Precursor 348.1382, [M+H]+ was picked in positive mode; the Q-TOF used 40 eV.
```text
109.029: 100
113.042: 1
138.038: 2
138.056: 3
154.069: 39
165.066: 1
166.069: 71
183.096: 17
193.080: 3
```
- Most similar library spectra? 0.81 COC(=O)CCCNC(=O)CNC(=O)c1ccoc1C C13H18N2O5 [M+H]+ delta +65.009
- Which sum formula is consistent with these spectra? C17H21N3O3S
- Annotated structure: Cc1occc1C(=O)NCC(=O)NCCc1nc2c(s1)CCCC2
